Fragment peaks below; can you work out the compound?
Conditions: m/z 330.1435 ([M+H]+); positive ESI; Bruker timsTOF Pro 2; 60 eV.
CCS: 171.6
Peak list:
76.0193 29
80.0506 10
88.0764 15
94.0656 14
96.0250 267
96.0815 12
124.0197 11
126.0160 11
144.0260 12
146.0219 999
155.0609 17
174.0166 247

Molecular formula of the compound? C15H18F3N3O2. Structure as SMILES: CN1CCOC2CCN(C(=O)c3cccnc3C(F)(F)F)CC21.
